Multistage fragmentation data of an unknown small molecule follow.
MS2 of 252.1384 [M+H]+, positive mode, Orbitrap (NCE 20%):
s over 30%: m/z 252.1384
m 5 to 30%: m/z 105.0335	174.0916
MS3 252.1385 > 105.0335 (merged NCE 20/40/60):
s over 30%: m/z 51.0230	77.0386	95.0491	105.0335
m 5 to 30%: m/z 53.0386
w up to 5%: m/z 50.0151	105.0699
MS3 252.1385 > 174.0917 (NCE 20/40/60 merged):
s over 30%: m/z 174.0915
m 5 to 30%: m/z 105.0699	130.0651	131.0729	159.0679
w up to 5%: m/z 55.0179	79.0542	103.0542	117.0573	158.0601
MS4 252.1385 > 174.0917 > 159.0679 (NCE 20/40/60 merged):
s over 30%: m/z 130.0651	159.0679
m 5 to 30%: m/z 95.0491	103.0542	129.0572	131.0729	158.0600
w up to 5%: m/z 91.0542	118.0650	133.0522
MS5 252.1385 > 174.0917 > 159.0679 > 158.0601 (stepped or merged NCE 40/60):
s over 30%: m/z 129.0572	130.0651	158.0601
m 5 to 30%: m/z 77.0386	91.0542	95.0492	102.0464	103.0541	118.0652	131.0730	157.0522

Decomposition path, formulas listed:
C17H18NO+ -(C10H13N)-> C7H5O+
C17H18NO+ -(C6H6)-> C11H12NO+ -(CH3)-> C10H9NO+ -(H)-> C10H8NO+
- Which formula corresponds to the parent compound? C17H17NO
- SMILES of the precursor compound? Cc1ccc(C)c(NC=CC(=O)c2ccccc2)c1
